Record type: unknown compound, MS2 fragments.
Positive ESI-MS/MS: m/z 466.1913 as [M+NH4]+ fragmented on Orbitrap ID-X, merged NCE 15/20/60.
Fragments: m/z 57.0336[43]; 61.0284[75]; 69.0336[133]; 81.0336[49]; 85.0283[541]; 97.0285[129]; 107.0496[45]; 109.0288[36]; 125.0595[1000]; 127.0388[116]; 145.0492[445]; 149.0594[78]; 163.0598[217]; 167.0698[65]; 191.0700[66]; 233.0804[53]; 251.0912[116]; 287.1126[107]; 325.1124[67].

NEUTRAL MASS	448.1581
PRECURSOR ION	C19H32NO12+
FORMULA	C19H28O12
GROUPS	phenol, alcohol, glycoside, benzene ring
NAME	Orcinol gentiobioside
SMILES	Cc1cc(O)cc(OC2OC(COC3OC(CO)C(O)C(O)C3O)C(O)C(O)C2O)c1
